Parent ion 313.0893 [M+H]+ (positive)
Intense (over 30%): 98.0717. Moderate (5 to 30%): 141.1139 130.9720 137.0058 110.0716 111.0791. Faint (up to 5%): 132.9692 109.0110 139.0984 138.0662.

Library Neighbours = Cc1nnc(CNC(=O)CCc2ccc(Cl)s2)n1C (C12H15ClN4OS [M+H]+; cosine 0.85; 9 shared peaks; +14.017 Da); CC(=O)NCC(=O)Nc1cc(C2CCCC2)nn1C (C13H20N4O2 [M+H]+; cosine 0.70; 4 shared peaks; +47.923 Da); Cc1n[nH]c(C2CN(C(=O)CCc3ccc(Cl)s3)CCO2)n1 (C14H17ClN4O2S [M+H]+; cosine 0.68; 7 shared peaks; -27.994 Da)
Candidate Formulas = C13H17ClN4OS (+2.8 ppm), C11H8N10O2 (-3.7 ppm), C13H16F4O2S (+4.2 ppm), C9H21N4O2PS2 (-7.5 ppm); 64 CHNOPSFCl formulas within 10 ppm
Formula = C13H17ClN4OS
Fragments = 141.1139 C6H13N4+; 137.0058 C7H5OS+; 130.9720 C5H4ClS+; 110.0716 C5H8N3+; 98.0717 C4H8N3+
Smiles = Cc1nnc(CN(C)C(=O)CCc2ccc(Cl)s2)n1C
Instrument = Bruker timsTOF Pro 2
Collision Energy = 40 eV
Ccs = 160.0
